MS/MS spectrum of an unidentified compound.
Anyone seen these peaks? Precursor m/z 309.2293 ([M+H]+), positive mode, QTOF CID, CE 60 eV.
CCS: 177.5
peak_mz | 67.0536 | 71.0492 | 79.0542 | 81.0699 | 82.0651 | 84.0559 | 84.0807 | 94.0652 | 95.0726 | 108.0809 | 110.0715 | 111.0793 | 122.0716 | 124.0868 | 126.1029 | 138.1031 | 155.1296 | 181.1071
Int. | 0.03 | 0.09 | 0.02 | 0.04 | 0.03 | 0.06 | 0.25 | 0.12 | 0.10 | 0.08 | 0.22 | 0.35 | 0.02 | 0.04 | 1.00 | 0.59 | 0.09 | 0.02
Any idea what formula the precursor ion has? C16H29N4O2+. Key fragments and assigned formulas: 138.1031 C7H12N3+, 126.1029 C6H12N3+, 111.0793 C7H11O+, 110.0715 C5H8N3+, 95.0726 C6H9N+, 94.0652 C6H8N+, 84.0807 C5H10N+, 71.0492 C4H7O+. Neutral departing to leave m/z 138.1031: C9H17NO2. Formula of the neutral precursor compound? C16H28N4O2. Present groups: amide. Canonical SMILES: c1(C(C)C)nnc(CNC(=O)C2CCCOC2C(C)C)n1C.
